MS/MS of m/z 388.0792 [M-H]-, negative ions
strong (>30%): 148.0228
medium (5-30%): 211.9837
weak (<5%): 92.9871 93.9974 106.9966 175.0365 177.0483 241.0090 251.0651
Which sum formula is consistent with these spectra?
C18H19N3O3S2
Structure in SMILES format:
Cc1ccc(NC(=O)CN(C)S(=O)(=O)c2ccc3nc(C)sc3c2)cc1
Instrument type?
Bruker timsTOF Pro 2
Collision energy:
60 eV
Collision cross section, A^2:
199.1
